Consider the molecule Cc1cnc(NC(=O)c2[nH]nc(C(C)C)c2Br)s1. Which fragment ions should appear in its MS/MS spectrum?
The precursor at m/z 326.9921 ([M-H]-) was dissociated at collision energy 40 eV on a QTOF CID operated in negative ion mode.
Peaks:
High (30-100%): m/z 254.9882 / 186.9874 / 113.0189 / 78.9195
Mid (5-30%): m/z 186.9920 / 117.9300 / 113.0251 / 112.0120
Low (0-5%): m/z 326.9870 / 214.9289
